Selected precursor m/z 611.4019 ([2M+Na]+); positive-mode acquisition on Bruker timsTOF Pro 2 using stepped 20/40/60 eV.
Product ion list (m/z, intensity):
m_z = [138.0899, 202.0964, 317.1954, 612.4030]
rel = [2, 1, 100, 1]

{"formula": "C15H26N4O2", "name": "N-[1-(butan-2-yl)-5-methyl-1H-pyrazol-3-yl]-3-(2-hydroxypropan-2-yl)azetidine-1-carboxamide", "smiles": "CCC(C)n1nc(NC(=O)N2CC(C(C)(C)O)C2)cc1C"}
